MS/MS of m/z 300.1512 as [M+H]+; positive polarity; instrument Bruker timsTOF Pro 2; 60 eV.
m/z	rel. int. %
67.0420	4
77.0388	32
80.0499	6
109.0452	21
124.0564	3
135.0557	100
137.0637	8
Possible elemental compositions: C11H26ClN3O2S (+1.7 ppm), C17H18FN3O (+1.8 ppm), C9H22FN5O3S (+4.0 ppm), C9H17N9O3 (-5.1 ppm), C14H22FN3OS (-9.5 ppm); 26 CHNOPSFCl formulas within 10 ppm
What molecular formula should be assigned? C17H18FN3O
Major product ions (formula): 137.0637 C8H8FN+; 135.0557 C7H7N2O+; 109.0452 C7H6F+; 80.0499 C5H6N+; 77.0388 C6H5+
Structurally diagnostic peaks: 109.0452 = fluorobenzyl; 77.0388 = phenyl
Inferred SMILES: C1(Cc2ccc(F)cc2)(NC(=O)c2n[nH]c3c2CCC3)CC1
